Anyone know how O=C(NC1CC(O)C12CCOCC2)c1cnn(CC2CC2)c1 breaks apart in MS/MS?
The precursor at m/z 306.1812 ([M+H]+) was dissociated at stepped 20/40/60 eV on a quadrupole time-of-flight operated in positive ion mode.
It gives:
ProductMz	Rel. Int.	assignment
95.0244	0.45	C4H3N2O+
140.1082	0.05	C8H14NO+
149.0719	1.00	C8H9N2O+
288.1707	0.05	C16H22N3O2+
306.1806	0.23	C16H24N3O3+
